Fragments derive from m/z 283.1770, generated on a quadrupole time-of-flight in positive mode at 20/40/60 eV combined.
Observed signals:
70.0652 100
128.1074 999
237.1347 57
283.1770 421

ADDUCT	[M+H]+
NEUTRAL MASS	282.1692
CANDIDATE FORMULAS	C13H22N4O3 (+1.9 ppm), C11H27N2O4P (-4.0 ppm), C13H25ClF2N2 (+8.1 ppm); 10 CHNOPSFCl formulas within 10 ppm
FORMULA	C13H22N4O3
PRECURSOR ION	C13H23N4O3+
SMILES	CCOC(=O)c1cnn(CCN2CCOCC2C)c1N
NAME	ethyl 5-amino-1-[2-(3-methylmorpholin-4-yl)ethyl]-1H-pyrazole-4-carboxylate
